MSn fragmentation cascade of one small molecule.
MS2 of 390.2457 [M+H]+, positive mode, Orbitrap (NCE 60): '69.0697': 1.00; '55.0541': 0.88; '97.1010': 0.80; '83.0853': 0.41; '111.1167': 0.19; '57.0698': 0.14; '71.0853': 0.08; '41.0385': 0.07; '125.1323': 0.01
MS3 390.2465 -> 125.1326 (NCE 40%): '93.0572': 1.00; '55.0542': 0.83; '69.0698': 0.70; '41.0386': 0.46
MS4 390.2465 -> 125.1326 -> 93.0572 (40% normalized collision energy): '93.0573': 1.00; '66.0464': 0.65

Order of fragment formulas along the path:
C23H36NO2S+ -(C14H19NO2S)-> C9H17+
Formula	C23H35NO2S
Class	Anilides
Smiles	CCC(CC)CC1(C(=O)Nc2ccccc2SC(=O)C(C)C)CCCCC1
Name	Dalcetrapib
